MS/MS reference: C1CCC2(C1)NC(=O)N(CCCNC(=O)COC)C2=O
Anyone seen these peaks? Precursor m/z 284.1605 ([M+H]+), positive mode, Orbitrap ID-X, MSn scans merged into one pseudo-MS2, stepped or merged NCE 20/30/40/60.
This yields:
strong (>30%): 167.118 195.113 284.161
medium (5-30%): 67.054 84.081 96.081 110.060 139.087
weak (<5%): 44.049 45.034 56.013 58.065 82.065 95.049 130.086 224.140
